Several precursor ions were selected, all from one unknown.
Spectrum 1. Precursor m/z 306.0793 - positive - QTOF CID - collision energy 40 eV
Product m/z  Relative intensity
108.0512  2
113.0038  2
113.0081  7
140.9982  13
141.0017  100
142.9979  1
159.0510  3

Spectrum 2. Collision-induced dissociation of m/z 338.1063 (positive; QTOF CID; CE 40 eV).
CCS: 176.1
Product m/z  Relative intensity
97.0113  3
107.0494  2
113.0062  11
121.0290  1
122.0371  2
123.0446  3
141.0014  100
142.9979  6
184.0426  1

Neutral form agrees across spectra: 337.0982 from 306.0793 as [M+H-CH3OH]+; 337.0990 from 338.1063 as [M+H]+.
Question: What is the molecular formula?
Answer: C16H19NO5S
Question: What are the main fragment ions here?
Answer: from the [M+H]+ precursor, 141.0014 C6H5O2S+; 123.0446 C7H7O2+; 113.0062 C5H5OS+; 97.0113 C5H5S+
Question: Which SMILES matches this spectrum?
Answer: C(c1ccc(C(=O)O)s1)N1CCOCC1c1ccc(COC)o1
